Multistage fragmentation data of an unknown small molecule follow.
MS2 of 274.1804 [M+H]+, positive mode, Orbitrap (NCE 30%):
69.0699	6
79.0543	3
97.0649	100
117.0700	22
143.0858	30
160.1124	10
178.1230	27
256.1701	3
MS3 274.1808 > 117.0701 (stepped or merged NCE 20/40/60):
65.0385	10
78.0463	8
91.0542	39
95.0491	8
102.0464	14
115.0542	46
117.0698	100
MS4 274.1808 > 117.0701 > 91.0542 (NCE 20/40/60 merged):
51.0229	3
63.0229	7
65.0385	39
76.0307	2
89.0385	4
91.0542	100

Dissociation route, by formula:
C17H24NO2+ -(C8H15NO2)-> C9H9+ -(C2H2)-> C7H7+
FORMULA	C17H23NO2
SMILES	CC1(C)CC1C(=O)NCC1CCC(c2ccccc2)O1
